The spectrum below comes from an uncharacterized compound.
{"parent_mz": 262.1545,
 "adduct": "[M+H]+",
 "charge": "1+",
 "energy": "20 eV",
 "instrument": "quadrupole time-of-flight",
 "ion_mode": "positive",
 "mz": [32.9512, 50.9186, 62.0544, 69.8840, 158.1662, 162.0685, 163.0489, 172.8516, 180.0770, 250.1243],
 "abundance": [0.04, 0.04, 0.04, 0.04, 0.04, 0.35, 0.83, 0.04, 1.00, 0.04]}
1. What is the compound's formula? C14H19N3O2
2. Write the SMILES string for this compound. CC(N(C)C(=O)c1cccc(C(N)=O)n1)C1(C)CC1
